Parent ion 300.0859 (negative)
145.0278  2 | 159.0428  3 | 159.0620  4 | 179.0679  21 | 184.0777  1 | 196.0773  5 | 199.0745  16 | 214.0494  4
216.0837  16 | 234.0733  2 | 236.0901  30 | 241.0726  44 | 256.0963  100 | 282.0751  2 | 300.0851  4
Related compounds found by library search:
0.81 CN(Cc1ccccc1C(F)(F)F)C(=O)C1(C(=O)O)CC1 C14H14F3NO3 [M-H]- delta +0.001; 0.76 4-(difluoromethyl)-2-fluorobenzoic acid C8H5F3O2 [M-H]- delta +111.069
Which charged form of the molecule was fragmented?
[M-H]-
Which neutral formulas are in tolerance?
C9H20NO8P (+1.7 ppm), C14H14F3NO3 (+2.0 ppm), C12H19N3O2S2 (+4.3 ppm); 44 CHNOPSFCl formulas within 10 ppm
Assigned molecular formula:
C14H14F3NO3
MS2 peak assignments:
256.0963 C13H13F3NO-, 241.0726 C12H10F3NO-, 196.0773 C13H10NO-
Which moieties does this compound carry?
carboxylic acid; amide; benzene ring; trifluoromethyl
Chemical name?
1-[methyl({[3-(trifluoromethyl)phenyl]methyl})carbamoyl]cyclopropane-1-carboxylic acid
Which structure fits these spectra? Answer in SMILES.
CN(Cc1cccc(C(F)(F)F)c1)C(=O)C1(C(=O)O)CC1
Which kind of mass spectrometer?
Bruker timsTOF Pro 2
Energy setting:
20 eV
CCS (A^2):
167.8
